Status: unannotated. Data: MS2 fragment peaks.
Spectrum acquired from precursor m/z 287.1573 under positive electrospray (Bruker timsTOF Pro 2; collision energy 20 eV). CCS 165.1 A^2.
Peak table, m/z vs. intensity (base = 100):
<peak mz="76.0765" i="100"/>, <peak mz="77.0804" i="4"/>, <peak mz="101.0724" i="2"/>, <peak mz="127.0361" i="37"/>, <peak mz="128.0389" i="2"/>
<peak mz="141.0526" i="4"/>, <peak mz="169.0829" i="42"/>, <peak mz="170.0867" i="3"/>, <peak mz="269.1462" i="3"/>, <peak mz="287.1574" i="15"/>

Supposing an [M+H]+ ion, M works out to 287.1573 - 1.0073 = 286.1500 Da.
Accurate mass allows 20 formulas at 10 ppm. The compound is C14H20F2N2O2 (+2.6 ppm, 5 rings plus double bonds).
Fragment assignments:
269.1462 C14H19F2N2O+, loss of water (H2O)
169.0829 C10H11F2+, loss of C4H10N2O2
127.0361 C7H5F2+, loss of C7H16N2O2
76.0765 C3H10NO+, loss of C11H11F2NO
Pretty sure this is CC(O)CNC(=O)NC(c1ccc(F)cc1F)C(C)C - formula checks out as C14H20F2N2O2.
